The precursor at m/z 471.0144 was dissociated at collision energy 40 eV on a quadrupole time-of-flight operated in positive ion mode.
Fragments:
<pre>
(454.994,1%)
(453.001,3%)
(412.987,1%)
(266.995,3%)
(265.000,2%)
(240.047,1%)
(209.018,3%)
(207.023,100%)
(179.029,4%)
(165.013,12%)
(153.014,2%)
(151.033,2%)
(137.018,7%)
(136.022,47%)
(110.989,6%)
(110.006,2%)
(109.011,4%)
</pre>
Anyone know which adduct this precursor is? [M+H]+. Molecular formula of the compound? C20H15BrN4O3S. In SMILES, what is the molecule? O=C(CCc1nnc(-c2ccsc2)o1)Nc1ccc(Oc2cccc(Br)c2)nc1.
